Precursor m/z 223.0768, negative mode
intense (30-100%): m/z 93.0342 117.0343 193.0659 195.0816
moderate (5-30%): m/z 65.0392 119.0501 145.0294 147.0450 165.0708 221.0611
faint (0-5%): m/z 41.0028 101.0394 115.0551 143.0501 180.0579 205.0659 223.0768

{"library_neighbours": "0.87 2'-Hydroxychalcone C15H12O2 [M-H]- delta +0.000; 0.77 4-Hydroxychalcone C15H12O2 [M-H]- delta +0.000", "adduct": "[M-H]-", "neutral_mass": "224.0837", "candidate_formulas": "C6H14FN4O2P (+1.1 ppm), C8H12N6S (-1.5 ppm), C15H12O2 (+1.5 ppm), C12H13FO3 (-3.6 ppm), C7H16N2O4S (+4.5 ppm); 9 CHNOPSFCl formulas within 5 ppm", "formula": "C15H12O2", "smiles": "O=C(C=Cc1ccccc1O)c1ccccc1", "name": "2-Hydroxychalcone", "instrument": "Orbitrap ID-X", "collision_energy": "NCE 60%"}
